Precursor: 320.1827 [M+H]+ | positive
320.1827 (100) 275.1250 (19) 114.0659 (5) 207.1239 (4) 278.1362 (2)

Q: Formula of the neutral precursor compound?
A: C14H21N7O2
Q: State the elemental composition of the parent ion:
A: C14H22N7O2+
Q: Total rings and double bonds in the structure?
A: 8
Q: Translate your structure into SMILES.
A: CCCOc1ccc(Oc2nc(NCC)nc(N(C)C)n2)nn1
Q: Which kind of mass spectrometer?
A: Orbitrap ID-X
Q: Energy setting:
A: 20% (normalized)
